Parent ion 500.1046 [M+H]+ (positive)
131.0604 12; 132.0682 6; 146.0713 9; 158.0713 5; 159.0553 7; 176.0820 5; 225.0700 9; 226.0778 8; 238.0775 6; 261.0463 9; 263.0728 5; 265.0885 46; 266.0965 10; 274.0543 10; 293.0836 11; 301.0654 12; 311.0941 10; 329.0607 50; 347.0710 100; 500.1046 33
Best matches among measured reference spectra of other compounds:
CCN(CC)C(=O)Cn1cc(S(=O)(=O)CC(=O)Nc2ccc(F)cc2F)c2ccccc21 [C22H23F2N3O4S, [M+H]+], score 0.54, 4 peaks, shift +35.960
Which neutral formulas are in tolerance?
C18H21ClF3N3O8 (+0.8 ppm), C24H20Cl2FN5O2 (-1.0 ppm), C31H10FN7 (-1.7 ppm), C23H27Cl2NO5S (-2.8 ppm), C21H21Cl2F2N5O3 (-3.3 ppm); 237 CHNOPSFCl formulas within 5 ppm
Formula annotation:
C24H20Cl2FN5O2
Determine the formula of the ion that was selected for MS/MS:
C24H21Cl2FN5O2+
Formula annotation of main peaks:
301.0654 C15H11ClFN4+, 293.0836 C16H10FN4O+, 265.0885 C15H10FN4+, 263.0728 C15H8FN4+, 158.0713 C9H8N3+
How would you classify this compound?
Carboxylic acids and derivatives / Carboxylic acid derivatives
Exam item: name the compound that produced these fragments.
VX-11e
Which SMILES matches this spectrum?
Cc1cnc(Nc2ccc(F)cc2Cl)nc1-c1c[nH]c(C(=O)NC(CO)c2cccc(Cl)c2)c1
MS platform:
Orbitrap ID-X
CE:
stepped or merged NCE 20/30/60
